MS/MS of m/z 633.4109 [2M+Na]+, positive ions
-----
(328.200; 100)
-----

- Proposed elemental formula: C17H27N3O2
- Instrument: Bruker timsTOF Pro 2
- CE: 20/40/60 eV combined
- Collision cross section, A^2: 263.1
